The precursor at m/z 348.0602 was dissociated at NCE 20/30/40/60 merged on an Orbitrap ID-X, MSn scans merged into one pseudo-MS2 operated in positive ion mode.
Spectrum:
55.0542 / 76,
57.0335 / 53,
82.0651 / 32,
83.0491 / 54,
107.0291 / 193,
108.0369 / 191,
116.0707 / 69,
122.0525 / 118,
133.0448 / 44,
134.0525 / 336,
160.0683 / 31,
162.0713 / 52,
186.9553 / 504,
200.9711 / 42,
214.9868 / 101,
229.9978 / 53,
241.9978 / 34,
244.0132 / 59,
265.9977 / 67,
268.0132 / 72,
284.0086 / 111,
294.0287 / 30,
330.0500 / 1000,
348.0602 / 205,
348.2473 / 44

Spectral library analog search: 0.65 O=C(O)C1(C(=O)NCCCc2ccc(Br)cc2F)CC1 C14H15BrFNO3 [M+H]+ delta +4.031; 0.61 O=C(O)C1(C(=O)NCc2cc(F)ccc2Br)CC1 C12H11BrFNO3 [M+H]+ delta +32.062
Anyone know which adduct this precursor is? [M+H]+
Uncharged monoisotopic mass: 347.0532
What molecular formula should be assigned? C14H19BrFNO3
Determine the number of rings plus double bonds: 5
Enter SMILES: CC(O)(CN1CC(O)CC1CO)c1ccc(Br)cc1F
Identified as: (3R,5S)-1-[2-(4-bromo-2-fluorophenyl)-2-hydroxypropyl]-5-(hydroxymethyl)pyrrolidin-3-ol
